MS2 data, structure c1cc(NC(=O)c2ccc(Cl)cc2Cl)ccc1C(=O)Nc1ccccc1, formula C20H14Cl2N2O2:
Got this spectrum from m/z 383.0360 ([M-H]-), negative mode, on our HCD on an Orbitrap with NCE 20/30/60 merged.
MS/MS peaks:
{"mz_array": [41.998, 92.050, 118.030, 144.962, 237.066, 383.034], "intensity_array": [0.03, 0.23, 0.09, 0.08, 1.00, 0.80], "ion": ["CNO-", "C6H6N-", "C7H4NO-", "C6H3Cl2-", "C14H9N2O2-", "C20H13Cl2N2O2-"]}
